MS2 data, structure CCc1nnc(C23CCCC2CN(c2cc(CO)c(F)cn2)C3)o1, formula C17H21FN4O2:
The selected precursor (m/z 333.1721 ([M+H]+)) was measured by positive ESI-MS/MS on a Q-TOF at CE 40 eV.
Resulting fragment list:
(81.0708 15%) = C6H9+ / (108.0815 12%) / (109.0652 11%) / (143.0623 14%) = C6H8FN2O+ / (155.0621 66%) = C7H8FN2O+ / (169.0777 35%) = C8H10FN2O+ / (179.1185 100%) / (217.1139 27%) = C13H14FN2+ / (233.1087 13%) = C13H14FN2O+ / (235.1247 41%) = C13H16FN2O+ / (260.1201 17%) / (333.1724 34%) = C17H22FN4O2+.
